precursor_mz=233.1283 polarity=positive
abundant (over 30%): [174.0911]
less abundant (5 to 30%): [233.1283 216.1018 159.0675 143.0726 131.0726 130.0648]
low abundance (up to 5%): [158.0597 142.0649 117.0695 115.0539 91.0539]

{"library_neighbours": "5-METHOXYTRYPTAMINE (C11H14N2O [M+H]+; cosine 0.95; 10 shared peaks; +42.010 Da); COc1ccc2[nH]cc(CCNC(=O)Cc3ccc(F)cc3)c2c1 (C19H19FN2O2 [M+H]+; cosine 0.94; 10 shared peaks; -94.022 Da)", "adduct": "[M+H]+", "formula": "C13H16N2O2", "class": "Indoles and derivatives / Indoles", "np_class": "Alkaloids; Tryptophan alkaloids; Simple indole alkaloids", "smiles": "COc1ccc2[nH]cc(CCNC(C)=O)c2c1", "name": "Melatonin", "instrument": "Orbitrap ID-X", "collision_energy": "NCE 15/20/60 merged"}
